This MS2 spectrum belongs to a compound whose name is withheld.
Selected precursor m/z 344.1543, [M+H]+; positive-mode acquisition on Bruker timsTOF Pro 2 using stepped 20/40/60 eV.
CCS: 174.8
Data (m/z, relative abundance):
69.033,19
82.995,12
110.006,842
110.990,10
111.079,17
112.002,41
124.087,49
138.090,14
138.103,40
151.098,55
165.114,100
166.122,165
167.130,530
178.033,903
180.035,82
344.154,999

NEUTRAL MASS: 343.1467
PRECURSOR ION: C17H22N5OS+
FRAGMENTS: 178.033 C9H8NOS+; 167.130 C8H15N4+; 165.114 C8H13N4+; 151.098 C7H11N4+; 138.103 C7H12N3+; 124.087 C6H10N3+
FORMULA: C17H21N5OS
RDBE: 10
GROUPS: tertiary amine; thiophene
SMILES: Cc1oc(-c2ccsc2)nc1CN1CCn2c(nnc2C(C)C)C1
